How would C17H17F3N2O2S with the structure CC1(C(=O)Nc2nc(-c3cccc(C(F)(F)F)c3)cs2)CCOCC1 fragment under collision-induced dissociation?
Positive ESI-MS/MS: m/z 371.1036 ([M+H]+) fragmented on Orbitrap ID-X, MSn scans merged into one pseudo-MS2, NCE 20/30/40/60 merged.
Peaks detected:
strong (>30%): 99.0801 [C6H11O+]
medium (5-30%): 371.1032 [C17H18F3N2O2S+] 81.0696 [C6H9+] 245.0355 [C10H8F3N2S+] 69.0696 [C5H9+] 43.0178 [C2H3O+] 55.0541 [C4H7+] 43.0542 [C3H7+] 41.0386 [C3H5+] 183.0074
weak (<5%): 79.0540 [C6H7+] 57.0334 [C3H5O+]
